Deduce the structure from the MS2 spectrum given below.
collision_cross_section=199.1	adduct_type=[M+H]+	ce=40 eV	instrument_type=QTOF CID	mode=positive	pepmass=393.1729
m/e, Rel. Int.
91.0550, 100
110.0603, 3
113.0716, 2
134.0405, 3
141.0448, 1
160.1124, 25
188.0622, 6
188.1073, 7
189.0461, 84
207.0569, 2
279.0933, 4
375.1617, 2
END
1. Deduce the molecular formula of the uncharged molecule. C22H21FN4O2
2. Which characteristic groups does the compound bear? amide, lactam, benzene ring, pyrazole, aryl fluoride
3. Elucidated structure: C1(=O)C(NC(=O)c2ccn(-c3ccccc3F)n2)CCCN1Cc1ccccc1
